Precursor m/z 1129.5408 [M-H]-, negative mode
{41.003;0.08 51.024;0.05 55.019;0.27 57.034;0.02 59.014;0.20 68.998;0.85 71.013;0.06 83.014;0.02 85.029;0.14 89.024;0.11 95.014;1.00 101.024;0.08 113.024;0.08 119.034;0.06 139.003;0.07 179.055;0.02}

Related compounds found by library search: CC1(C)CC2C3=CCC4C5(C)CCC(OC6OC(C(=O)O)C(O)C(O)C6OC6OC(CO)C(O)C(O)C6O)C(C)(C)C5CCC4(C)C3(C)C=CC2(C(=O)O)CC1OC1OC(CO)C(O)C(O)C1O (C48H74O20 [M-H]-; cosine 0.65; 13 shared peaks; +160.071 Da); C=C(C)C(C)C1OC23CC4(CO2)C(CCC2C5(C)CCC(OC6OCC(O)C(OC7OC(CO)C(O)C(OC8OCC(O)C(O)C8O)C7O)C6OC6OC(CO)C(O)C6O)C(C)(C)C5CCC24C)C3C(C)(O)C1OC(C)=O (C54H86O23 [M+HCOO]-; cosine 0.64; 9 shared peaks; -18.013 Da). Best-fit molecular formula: C55H86O24. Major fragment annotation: 95.014 C5H3O2-; 68.998 C3HO2-; 55.019 C3H3O-. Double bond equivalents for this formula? 13. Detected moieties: carboxylic acid; ester; alcohol; glycoside. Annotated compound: beta-Escin. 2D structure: CC=C(C)C(=O)OC1C(OC(C)=O)C2(CO)C(O)CC3(C)C(=CCC4C5(C)CCC(OC6OC(C(=O)O)C(OC7OC(CO)C(O)C(O)C7O)C(O)C6OC6OC(CO)C(O)C(O)C6O)C(C)(CO)C5CCC43C)C2CC1(C)C. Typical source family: Sapindaceae. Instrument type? Orbitrap ID-X, MSn scans merged into one pseudo-MS2. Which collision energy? merged NCE 20/30/40/60.
